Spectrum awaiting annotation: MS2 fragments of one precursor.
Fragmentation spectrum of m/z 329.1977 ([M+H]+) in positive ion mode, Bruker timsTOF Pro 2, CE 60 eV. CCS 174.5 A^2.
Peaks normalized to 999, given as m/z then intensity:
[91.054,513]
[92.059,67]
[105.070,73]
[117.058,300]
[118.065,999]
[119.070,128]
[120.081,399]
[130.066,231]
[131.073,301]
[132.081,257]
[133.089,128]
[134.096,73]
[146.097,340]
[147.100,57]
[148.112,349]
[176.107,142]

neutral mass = 328.1899
precursor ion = C18H25N4O2+
fragments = 120.081 C8H10N+; 118.065 C8H8N+; 91.054 C7H7+
diagnostic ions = 91.054 = benzyl/tropylium
formula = C18H24N4O2
rdbe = 9
groups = alcohol, secondary amine, aniline nitrogen, benzene ring, morpholine, pyrazole
smiles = OC1CC(NCc2ccccc2N2CCOCC2)C1n1cccn1
